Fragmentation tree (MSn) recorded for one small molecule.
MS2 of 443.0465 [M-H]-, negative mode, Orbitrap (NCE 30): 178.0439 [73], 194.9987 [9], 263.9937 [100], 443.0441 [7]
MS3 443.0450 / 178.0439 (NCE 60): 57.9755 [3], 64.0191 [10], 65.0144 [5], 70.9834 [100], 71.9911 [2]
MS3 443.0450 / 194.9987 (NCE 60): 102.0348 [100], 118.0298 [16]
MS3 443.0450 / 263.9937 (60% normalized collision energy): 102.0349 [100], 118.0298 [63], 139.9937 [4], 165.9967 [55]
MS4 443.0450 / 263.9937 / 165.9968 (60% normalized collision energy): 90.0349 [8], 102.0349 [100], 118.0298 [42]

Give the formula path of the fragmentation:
C17H14F3N4O3S2-, minus C9H6F3NO3S gives C8H8N3S-
{"formula": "C17H15F3N4O3S2", "smiles": "Cc1nnc2sc(C(=O)NCc3ccc(S(=O)(=O)C(F)(F)F)cc3)c(N)c2c1C"}
